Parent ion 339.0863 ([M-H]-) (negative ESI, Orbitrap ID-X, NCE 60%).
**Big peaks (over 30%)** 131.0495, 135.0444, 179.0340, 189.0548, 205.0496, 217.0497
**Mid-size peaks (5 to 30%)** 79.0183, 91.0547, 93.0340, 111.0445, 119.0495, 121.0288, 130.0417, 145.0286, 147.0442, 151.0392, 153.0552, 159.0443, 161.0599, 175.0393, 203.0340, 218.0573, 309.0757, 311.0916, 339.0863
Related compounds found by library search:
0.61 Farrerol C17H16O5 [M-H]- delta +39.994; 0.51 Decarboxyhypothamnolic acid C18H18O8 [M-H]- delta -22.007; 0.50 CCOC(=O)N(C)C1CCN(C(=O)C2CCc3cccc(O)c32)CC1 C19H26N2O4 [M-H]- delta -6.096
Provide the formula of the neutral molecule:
C19H16O6
Main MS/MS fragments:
311.0916 C18H15O5-, 218.0573 C12H10O4-, 217.0497 C12H9O4-, 205.0496 C11H9O4-, 189.0548 C11H9O3-, 161.0599 C10H9O2-, 135.0444 C8H7O2-, 79.0183 C5H3O-
What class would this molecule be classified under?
Phenylpropanoids and polyketides > Homoisoflavonoids
Natural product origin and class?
Polyketides / Chromanes / Chromones
Compound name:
Methylophiopogonone A
Molecular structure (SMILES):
Cc1c(O)c(C)c2occ(Cc3ccc4c(c3)OCO4)c(=O)c2c1O
Genus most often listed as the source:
Ophiopogon
